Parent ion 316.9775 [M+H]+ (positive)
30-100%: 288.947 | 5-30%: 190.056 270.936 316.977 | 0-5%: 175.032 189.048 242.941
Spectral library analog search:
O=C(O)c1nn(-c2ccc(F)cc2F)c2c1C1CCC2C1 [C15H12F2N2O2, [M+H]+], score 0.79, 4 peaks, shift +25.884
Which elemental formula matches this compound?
C10H9IN2O2
Which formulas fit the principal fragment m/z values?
288.947 C8H6IN2O2+; 270.936 C8H4IN2O+
Output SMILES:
CCOC(=O)c1cccn2c(I)cnc12
Which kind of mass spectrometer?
Orbitrap ID-X
Which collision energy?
30% (normalized)
